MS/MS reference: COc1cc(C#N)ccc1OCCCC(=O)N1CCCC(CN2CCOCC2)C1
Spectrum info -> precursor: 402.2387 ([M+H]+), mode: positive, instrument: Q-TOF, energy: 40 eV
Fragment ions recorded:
69.0338 (47) 96.0812 (32) 98.0969 (830) 100.0763 (999) 102.0919 (28) 140.1078 (99) 150.0558 (174) 162.0558 (40) 166.1231 (90) 168.1390 (100) 176.0712 (46) 185.1656 (496) 218.0823 (519) 253.1924 (547) 315.1718 (62) 402.2403 (790)
CCS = 192.7
